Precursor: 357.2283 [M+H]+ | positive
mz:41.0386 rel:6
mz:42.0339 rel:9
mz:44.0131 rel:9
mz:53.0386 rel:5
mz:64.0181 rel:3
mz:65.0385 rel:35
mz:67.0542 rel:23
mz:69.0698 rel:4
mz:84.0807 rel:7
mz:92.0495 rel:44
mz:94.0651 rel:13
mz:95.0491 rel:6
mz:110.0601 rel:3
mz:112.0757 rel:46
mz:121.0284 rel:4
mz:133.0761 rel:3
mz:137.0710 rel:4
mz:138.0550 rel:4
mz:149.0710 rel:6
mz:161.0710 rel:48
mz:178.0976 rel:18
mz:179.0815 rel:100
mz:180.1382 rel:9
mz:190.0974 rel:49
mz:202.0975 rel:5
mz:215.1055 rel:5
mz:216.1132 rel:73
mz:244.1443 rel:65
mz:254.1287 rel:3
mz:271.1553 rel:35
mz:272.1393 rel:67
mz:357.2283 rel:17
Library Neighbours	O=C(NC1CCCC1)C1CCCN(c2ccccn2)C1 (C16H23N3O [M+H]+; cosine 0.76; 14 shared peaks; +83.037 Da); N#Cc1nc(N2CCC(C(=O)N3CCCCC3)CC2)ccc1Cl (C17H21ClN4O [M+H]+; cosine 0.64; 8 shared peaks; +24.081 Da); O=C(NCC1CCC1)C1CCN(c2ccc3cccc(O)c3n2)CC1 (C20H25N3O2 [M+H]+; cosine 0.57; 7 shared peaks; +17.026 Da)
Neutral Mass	356.2212
Candidate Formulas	C10H26F2N10O2 (+0.6 ppm), C20H28N4O2 (-0.6 ppm), C13H28N10S (-2.5 ppm), C15H28F4N4O (+3.1 ppm); 17 CHNOPSFCl formulas within 5 ppm
Formula	C20H28N4O2
Fragments	272.1393 C15H18N3O2+, 244.1443 C14H18N3O+, 216.1132 C12H14N3O+
Class	Organoheterocyclic compounds / Furo2,3-dpyrimidines
Groups	amide; piperidine; furan; pyrimidine
Smiles	Cc1nc(N2CCCC(C(=O)NC3CCCC3)C2)c2c(C)c(C)oc2n1
Name	N-CYCLOPENTYL-1-{2,5,6-TRIMETHYLFURO[2,3-D]PYRIMIDIN-4-YL}PIPERIDINE-3-CARBOXAMIDE
Instrument	Orbitrap ID-X, MSn scans merged into one pseudo-MS2
Collision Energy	merged NCE 20/40/45/60
